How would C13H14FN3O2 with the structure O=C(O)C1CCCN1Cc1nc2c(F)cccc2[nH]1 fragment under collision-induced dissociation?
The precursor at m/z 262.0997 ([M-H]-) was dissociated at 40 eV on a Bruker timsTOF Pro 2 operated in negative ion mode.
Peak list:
Strong (> 30 %): 148.044 [C8H5FN2-]. Medium (5–30 %): 114.056 [C5H8NO2-]	190.079 [C10H9FN3-].
